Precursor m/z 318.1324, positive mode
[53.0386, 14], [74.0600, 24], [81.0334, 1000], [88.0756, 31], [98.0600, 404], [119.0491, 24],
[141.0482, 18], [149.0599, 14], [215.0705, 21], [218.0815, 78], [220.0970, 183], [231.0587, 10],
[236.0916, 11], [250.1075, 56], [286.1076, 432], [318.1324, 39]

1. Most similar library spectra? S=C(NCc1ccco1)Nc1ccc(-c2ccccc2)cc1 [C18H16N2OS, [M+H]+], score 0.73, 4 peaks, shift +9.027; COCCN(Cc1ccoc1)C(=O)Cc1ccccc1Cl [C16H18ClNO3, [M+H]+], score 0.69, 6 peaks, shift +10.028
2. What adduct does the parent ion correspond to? [M+H]+
3. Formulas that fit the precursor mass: C10H16FN7O4 (+1.1 ppm), C12H20ClN5O3 (-1.1 ppm), C10H24NO8P (+3.7 ppm), C17H19NO5 (-3.8 ppm); 22 CHNOPSFCl formulas within 5 ppm
4. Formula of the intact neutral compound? C17H19NO5
5. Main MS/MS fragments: 286.1076 C16H16NO4+; 220.0970 C12H14NO3+; 218.0815 C12H12NO3+; 98.0600 C5H8NO+; 81.0334 C5H5O+
6. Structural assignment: COCCN(Cc1ccoc1)C(=O)C1COc2ccccc2O1
7. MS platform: Orbitrap ID-X
8. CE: NCE 20
